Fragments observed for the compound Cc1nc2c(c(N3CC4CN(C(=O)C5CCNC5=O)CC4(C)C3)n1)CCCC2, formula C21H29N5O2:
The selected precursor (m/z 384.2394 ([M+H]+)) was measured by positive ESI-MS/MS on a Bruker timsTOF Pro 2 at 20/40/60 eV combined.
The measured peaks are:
+++ [30-100%]: m/z 273.209 [C16H25N4+] / 384.242 [C21H30N5O2+]
++ [5-30%]: m/z 149.108 [C9H13N2+] / 176.119 [C10H14N3+]
+ [0-5%]: m/z 164.119 [C9H14N3+] / 228.151 [C14H18N3+] / 230.166 [C14H20N3+]
Ion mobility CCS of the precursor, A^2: 187.5
